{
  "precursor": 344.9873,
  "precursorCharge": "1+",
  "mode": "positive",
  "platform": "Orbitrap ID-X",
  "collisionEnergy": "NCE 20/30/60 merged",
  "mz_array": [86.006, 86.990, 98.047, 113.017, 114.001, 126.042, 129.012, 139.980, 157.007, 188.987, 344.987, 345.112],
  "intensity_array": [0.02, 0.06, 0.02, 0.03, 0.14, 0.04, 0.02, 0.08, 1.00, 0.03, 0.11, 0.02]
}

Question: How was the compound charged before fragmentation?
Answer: [M+H]+
Question: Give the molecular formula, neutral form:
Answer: C13H10Cl2N2O3S
Question: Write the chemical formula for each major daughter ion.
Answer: 157.007 C5H5N2O2S+; 139.980 C5H2NO2S+; 126.042 C5H6N2O2+; 113.017 C4H5N2S+; 86.990 C3H3OS+
Question: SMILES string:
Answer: c1(CSCC(=O)c2ccc(Cl)cc2Cl)cc(=O)[nH]c(=O)[nH]1
Question: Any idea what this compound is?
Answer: 6-({[2-(2,4-dichlorophenyl)-2-oxoethyl]sulfanyl}methyl)-2,4(1H,3H)-pyrimidinedione
